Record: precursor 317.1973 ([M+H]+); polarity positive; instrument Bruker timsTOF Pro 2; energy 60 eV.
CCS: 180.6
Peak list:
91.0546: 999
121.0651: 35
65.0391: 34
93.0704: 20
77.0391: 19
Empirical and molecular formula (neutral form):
C17H24N4O2
SMILES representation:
COc1ccccc1CN1CCCC(c2nc(N(C)C)no2)C1
